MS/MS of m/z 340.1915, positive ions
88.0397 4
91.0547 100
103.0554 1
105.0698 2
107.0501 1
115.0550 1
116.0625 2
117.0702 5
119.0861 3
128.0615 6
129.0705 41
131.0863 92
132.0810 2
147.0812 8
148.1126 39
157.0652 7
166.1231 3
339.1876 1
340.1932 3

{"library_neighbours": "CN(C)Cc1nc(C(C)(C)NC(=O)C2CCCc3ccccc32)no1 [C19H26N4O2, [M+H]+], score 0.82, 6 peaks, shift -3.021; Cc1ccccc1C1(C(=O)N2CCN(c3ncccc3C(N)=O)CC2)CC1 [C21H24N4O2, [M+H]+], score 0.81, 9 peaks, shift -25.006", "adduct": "[M+H]+", "formula": "C21H25NO3", "smiles": "c1ccc(CC(O)C(C)NC(=O)C2(O)CCc3ccccc3C2)cc1", "instrument": "Bruker timsTOF Pro 2", "collision_energy": "40 eV", "ccs": "185.4"}
